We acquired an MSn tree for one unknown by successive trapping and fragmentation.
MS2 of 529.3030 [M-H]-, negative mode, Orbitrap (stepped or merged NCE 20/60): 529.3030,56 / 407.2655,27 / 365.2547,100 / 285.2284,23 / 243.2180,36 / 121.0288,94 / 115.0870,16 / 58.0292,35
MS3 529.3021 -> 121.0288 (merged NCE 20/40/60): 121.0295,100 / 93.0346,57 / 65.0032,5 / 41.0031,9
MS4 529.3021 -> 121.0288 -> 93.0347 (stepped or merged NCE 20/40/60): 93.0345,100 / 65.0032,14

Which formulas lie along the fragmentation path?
C28H41N4O6- -(C21H36N4O4)-> C7H5O2- -(CO)-> C6H5O-
1. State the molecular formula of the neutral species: C28H42N4O6
2. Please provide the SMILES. O=C(CCc1ccc(O)c(O)c1)NCCCNCCCCNCCCNC(=O)CCc1ccc(O)c(O)c1
3. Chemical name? Kukoamine A
